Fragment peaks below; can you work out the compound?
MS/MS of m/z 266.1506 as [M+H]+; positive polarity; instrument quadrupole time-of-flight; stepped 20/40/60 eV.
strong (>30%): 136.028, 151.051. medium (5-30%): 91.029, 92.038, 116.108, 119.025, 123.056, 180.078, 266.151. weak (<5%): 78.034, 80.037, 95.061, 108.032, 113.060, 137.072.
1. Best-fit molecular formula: C13H19N3O3
2. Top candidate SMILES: COc1ncccc1NC(=O)N1CC(C(C)(C)O)C1
3. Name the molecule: 3-(2-hydroxypropan-2-yl)-N-(2-methoxypyridin-3-yl)azetidine-1-carboxamide
